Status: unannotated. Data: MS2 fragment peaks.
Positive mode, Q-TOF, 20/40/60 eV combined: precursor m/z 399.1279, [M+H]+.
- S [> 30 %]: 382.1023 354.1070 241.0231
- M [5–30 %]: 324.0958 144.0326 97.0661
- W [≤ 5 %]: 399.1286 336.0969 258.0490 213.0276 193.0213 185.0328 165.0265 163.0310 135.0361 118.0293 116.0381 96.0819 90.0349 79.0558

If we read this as [M+H]+, the neutral should be 399.1279 - 1.0073 = 398.1206 Da.
Formula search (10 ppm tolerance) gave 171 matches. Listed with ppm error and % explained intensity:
C18H21F2N2O4P -0.2 ppm, 100%
C17H17F3N4O4 +1.1 ppm, 100%
C12H15FN10O5 -1.2 ppm, 100%
C15H14N10O4 +1.7 ppm, 100%
The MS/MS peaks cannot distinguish C17H17F3N4O4 from C15H14N10O4. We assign C17H17F3N4O4 (+1.1 ppm error, RDBE 10).
Peak-by-peak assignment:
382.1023 C17H15F3N3O4+, loss of ammonia (H3N)
354.1070 C16H15F3N3O3+, loss of formamide (or NH3 + CO) (CH3NO)
324.0958 C15H13F3N3O2+, loss of C2H5NO2
258.0490 C10H7F3N3O2+, loss of C7H11NO2
241.0231 C10H4F3N2O2+, loss of C7H14N2O2
193.0213 C9H3F2N2O+, loss of C8H15FN2O3
97.0661 C6H9O+, loss of C11H9F3N4O3
Substructure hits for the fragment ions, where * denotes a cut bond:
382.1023 *C(=O)C1(CNC(=O)c2cccc(-c3noc(C(F)(F)F)n3)c2)CCOCC1
354.1070 *C1(CNC(=O)c2cccc(-c3noc(C(F)(F)F)n3)c2)CCOCC1
258.0490 *NC(=O)c1cccc(-c2noc(C(F)(F)F)n2)c1
241.0231 *C(=O)c1cccc(-c2noc(C(F)(F)F)n2)c1
The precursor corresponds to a C17H17F3N4O4 species with structure c1(C(F)(F)F)nc(-c2cccc(C(=O)NCC3(C(N)=O)CCOCC3)c2)no1.
